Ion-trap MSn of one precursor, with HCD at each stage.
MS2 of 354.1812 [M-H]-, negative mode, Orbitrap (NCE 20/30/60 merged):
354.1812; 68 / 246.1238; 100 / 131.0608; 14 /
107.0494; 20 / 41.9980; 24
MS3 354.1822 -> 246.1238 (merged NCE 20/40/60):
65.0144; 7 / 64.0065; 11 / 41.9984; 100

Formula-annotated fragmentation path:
C20H24N3O3- -(C7H8O)-> C13H16N3O2-
State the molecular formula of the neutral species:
C20H25N3O3
Enter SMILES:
CC(C)(C)n1nc(C2CCC(=O)C2)cc1NC(=O)OCc1ccccc1
